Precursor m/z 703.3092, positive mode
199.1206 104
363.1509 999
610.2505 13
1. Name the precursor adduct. [2M+Na]+
2. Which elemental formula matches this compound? C20H24N2OS
3. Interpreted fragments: 363.1509 C20H24N2NaOS+; 199.1206 C11H16N2Na+
4. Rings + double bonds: 10
5. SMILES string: c1ccccc1CC(N)C(=O)N1CCC(CSc2ccccc2)C1
6. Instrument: Bruker timsTOF Pro 2
7. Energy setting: 20/40/60 eV combined
8. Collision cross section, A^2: 268.8
